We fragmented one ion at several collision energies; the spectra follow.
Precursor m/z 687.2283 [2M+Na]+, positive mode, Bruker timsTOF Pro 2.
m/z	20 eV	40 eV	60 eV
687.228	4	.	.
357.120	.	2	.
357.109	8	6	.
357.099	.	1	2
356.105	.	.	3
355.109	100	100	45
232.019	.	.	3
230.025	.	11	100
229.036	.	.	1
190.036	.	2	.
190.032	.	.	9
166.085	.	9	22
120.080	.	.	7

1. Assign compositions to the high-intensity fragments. 166.085 C9H12NO2+
2. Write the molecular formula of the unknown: C17H20N2O3S
3. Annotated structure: O=C(CCc1nc2ccccc2s1)NC1(C(=O)O)CCCCC1
